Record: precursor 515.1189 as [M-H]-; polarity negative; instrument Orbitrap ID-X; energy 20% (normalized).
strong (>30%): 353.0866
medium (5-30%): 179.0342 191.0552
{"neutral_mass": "516.1268", "candidate_formulas": "C25H24O12 (-1.2 ppm), C25H21ClN8OS (+2.8 ppm), C18H22ClFN8O7 (-4.3 ppm); 283 CHNOPSFCl formulas within 5 ppm", "formula": "C25H24O12", "precursor_ion": "C25H23O12-", "fragments": "353.0866 C16H17O9-, 191.0552 C7H11O6-, 179.0342 C9H7O4-", "diagnostic_ions": "191.0552 = quinate, 179.0342 = caffeate", "np_class": "Shikimates and Phenylpropanoids; Phenylpropanoids (C6-C3)", "name": "Dicaffeoylquinic acid", "smiles": "O=C(C=Cc1ccc(O)c(O)c1)OC1CC(O)(C(=O)O)CC(OC(=O)C=Cc2ccc(O)c(O)c2)C1O", "reported_from": "Ipomoea batatas, Solidago canadensis, Pyrus communis, Phagnalon rupestre and others"}
